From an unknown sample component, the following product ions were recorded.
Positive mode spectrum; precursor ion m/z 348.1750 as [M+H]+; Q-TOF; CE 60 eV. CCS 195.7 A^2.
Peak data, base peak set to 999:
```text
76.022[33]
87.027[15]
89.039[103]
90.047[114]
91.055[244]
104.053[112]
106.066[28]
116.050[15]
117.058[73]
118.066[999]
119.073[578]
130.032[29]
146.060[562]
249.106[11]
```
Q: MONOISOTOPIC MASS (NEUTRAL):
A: 347.1667
Q: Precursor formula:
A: C18H26N3O2S+
Q: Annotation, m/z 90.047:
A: C7H6+
Q: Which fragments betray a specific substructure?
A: 91.055 = benzyl/tropylium
Q: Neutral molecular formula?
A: C18H25N3O2S
Q: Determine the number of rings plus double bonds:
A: 8
Q: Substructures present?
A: amide; aniline nitrogen; thioether; benzene ring
Q: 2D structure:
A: CN(C(=O)CNc1ccc(CC(=O)N2CCSCC2)cc1)C1CC1
Q: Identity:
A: N-cyclopropyl-N-methyl-2-({4-[2-oxo-2-(thiomorpholin-4-yl)ethyl]phenyl}amino)acetamide
